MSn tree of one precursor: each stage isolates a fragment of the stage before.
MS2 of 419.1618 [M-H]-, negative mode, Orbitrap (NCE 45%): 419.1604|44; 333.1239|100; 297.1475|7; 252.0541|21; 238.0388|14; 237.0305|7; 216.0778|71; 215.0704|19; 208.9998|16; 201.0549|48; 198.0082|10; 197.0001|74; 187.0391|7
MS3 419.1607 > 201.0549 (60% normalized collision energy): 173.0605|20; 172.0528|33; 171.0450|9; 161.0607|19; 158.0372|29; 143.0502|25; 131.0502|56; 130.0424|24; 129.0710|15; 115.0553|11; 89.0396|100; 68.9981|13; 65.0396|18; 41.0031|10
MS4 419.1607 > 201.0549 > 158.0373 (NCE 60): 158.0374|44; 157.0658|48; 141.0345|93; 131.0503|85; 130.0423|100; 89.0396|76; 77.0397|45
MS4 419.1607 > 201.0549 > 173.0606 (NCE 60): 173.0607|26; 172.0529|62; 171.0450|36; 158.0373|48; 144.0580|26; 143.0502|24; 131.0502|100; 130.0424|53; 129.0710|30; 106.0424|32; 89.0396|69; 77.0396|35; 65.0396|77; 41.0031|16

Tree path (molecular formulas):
C23H28ClO5- -(C11H19ClO2)-> C12H9O3- -(C2H3O)-> C10H6O2-
C23H28ClO5- -(C11H19ClO2)-> C12H9O3- -(CO)-> C11H9O2-
Question: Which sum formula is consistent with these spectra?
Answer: C23H29ClO5
Question: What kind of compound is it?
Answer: Terpene glycosides
Question: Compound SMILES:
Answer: CC(=CCc1c(O)c(Cl)c(C)c(C=O)c1O)CCC=C(C)C1CC(=O)C(C)(C)O1
Question: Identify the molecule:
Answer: Ascofuranone
